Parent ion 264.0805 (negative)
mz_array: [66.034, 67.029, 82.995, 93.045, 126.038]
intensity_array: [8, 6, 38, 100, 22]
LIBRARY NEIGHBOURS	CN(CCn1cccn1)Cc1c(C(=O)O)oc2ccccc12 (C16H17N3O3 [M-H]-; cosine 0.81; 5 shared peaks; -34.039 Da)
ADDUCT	[M-H]-
CANDIDATE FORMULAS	C12H15N3O2S (-2.7 ppm), C6H14F3N3O5 (-2.9 ppm), C12H12F5N (-4.6 ppm), C8H11N9S (+7.4 ppm), C8H16F4NO2P (+8.7 ppm); 26 CHNOPSFCl formulas within 10 ppm
FORMULA	C12H15N3O2S
SMILES	CN(CCn1cccn1)Cc1ccsc1C(=O)O
INSTRUMENT	Bruker timsTOF Pro 2
COLLISION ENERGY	20 eV
CCS	169.8
